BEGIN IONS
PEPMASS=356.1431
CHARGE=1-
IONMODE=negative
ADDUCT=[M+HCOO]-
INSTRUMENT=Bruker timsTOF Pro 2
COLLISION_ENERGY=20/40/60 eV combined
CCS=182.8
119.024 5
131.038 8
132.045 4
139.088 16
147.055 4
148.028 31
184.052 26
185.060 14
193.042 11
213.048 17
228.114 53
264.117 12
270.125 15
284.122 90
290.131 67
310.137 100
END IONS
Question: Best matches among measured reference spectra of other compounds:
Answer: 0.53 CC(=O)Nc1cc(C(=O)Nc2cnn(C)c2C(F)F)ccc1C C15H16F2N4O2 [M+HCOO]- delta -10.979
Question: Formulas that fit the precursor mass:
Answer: C15H19F2N3O2 (+1.2 ppm), C9H22ClN7O3 (-7.6 ppm), C14H27Cl2NO2 (+9.7 ppm); 27 CHNOPSFCl formulas within 10 ppm
Question: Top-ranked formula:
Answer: C15H19F2N3O2
Question: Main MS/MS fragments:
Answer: 310.137 C15H18F2N3O2-, 290.131 C15H17FN3O2-, 284.122 C13H16F2N3O2-, 228.114 C13H14N3O-, 148.028 C7H4N2O2-
Question: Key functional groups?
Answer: urea, pyridine, alkyne
Question: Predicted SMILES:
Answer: C#CC(NC(=O)NCc1cccnc1OCC(F)F)C(C)C
